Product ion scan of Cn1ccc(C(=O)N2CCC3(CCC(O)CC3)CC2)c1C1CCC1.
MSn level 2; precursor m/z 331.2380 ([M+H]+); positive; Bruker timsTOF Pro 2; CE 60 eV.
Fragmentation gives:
MZ | RelativeIntensity | Ion
--- | --- | ---
67.0553 | 40 | C5H7+
77.0396 | 311 | C6H5+
79.0552 | 348 | C6H7+
81.0709 | 72 | C6H9+
91.0549 | 340 | C7H7+
93.0706 | 315 | C7H9+
105.0704 | 186 | C8H9+
106.0666 | 140 | C7H8N+
107.0861 | 154 | C8H11+
108.0451 | 40 | C6H6NO+
108.0833 | 65 | C7H10N+
121.1022 | 45 | C9H13+
122.0970 | 68 | C8H12N+
133.1017 | 38 | C10H13+
134.0607 | 999 | C8H8NO+
136.0767 | 34 | C8H10NO+
136.1123 | 55 | C9H14N+
150.0924 | 35 | C9H12NO+
150.1284 | 56 | C10H16N+
162.0920 | 48 | C10H12NO+
